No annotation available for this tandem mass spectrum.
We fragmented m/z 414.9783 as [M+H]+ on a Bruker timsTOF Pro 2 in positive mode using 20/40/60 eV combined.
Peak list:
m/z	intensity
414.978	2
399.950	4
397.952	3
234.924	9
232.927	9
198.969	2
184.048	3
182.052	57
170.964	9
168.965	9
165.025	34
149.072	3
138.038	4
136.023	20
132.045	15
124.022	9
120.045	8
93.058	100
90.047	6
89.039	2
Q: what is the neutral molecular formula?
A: C15H15BrN2O3S2
Q: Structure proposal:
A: Cc1ccc(S(=O)(=O)Nc2ccccc2SCC(N)=O)c(Br)c1
